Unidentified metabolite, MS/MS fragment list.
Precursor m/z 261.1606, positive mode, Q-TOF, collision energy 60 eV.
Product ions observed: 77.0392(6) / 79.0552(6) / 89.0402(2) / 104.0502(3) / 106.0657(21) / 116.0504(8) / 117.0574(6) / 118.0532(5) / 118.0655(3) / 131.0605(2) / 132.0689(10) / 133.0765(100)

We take [M+H]+, so the intact neutral weighs 261.1606 - 1.0073 = 260.1533 Da.
The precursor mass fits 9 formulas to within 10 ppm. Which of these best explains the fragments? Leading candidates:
C8H20N8S +0.6 ppm, 19%
C12H21FN2O3 -1.1 ppm, 5%
C13H25O3P -3.1 ppm, 4%
C15H20N2O2 +3.3 ppm, 99%
C8H17FN8O +9.2 ppm, 32%
On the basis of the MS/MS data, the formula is C15H20N2O2 (+3.3 ppm; 7 rings and double bonds).
Key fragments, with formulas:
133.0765 C8H9N2+, loss of C7H12O2
132.0689 C8H8N2+, loss of C7H13O2
117.0574 C8H7N+, loss of C7H14NO2
116.0504 C8H6N+, loss of C7H15NO2
106.0657 C7H8N+, loss of C8H13NO2
79.0552 C6H7+, loss of C9H14N2O2
77.0392 C6H5+, loss of C9H16N2O2; phenyl
Annotation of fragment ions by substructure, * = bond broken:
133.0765 *Nc1ccc2c(c1)CCN2
132.0689 *Nc1ccc2c(c1)CCN2
117.0574 *c1ccc2c(c1)CCN2
116.0504 *c1ccc2c(c1)CCN2
Record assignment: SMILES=O(C)C1(CC(=O)Nc2ccc3c(c2)CCN3)CCC1; formula=C15H20N2O2
